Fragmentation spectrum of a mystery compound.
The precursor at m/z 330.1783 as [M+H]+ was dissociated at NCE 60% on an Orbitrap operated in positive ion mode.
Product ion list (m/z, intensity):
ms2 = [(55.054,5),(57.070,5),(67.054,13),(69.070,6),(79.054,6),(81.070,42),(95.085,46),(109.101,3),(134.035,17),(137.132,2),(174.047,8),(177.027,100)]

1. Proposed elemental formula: C16H22F3N3O
2. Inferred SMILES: CC1(C)CC2CC(C)(CN2C(=O)c2cnn(C)c2C(F)(F)F)C1
3. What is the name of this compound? 1,3,3-trimethyl-6-[1-methyl-5-(trifluoromethyl)-1H-pyrazole-4-carbonyl]-6-azabicyclo[3.2.1]octane
